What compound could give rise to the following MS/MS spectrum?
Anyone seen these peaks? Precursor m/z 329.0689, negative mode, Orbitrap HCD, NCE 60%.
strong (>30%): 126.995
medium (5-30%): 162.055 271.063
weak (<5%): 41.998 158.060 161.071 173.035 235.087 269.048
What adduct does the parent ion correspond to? [M-H]-. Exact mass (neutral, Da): 330.0771. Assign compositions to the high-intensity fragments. 271.063 C15H12ClN2O-, 162.055 C9H8NO2-, 126.995 C6H4ClO-. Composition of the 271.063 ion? C15H12ClN2O-. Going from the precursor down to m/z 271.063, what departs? C2H2O2. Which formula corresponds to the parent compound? C17H15ClN2O3. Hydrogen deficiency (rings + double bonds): 11. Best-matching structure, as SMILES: C(Oc1ccc(Cl)cc1)C(=O)Nc1ccc2c(c1)CCC(=O)N2.
